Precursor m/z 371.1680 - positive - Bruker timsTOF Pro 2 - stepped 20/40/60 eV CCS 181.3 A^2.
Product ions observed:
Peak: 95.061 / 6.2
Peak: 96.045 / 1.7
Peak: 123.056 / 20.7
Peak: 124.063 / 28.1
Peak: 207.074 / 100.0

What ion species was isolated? [M+H]+. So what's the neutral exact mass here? 370.1617. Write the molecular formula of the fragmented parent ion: C17H22F3N4O2+. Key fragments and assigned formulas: 207.074 C8H10F3N2O+, 124.063 C6H8N2O+, 123.056 C6H7N2O+, 95.061 C5H7N2+. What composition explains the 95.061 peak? C5H7N2+. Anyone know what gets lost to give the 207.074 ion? C9H12N2O. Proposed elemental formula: C17H21F3N4O2. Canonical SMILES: C1CN(Cc2c(C)nn(C)c2OCC(F)(F)F)CC1Oc1cccnc1.
